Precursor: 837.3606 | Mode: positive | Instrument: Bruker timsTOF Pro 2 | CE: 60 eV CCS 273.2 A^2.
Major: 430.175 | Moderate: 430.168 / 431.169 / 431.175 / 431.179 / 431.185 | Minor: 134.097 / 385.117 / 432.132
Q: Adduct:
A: [2M+Na]+
Q: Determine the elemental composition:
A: C23H25N3O4
Q: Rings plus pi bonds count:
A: 13
Q: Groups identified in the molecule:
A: ester, amide, benzene ring, piperidine
Q: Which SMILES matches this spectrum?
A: CN(C)C(=O)C(OC(=O)C1CCN(c2nc3ccccc3o2)CC1)c1ccccc1
